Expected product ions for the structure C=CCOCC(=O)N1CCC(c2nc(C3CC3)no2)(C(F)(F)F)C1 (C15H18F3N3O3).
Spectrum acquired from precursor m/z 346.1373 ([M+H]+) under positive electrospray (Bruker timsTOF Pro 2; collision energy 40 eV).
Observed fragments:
"Ion m/z","rel_int","annotation"
"95.061","100","C5H7N2+"
"109.040","11","C5H5N2O+"
"111.055","16","C5H7N2O+"
"118.046","11","C5H6F2N+"
"136.038","84","C5H5F3N+"
"137.022","41",""
"138.053","61","C5H7F3N+"
"146.041","66","C6H6F2NO+"
"150.053","95","C6H7F3N+"
"158.078","10",""
"166.047","25","C6H7F3NO+"
"178.084","16","C8H11F3N+"
"196.059","10","C7H9F3NO2+"
"206.078","22","C9H11F3NO+"
"208.089","41",""
"219.074","15","C9H10F3N2O+"
"228.094","17",""
"246.086","25","C10H11F3N3O+"
"260.102","57","C11H13F3N3O+"
"268.125","24","C13H16F2N3O+"
Ion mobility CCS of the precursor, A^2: 175.9
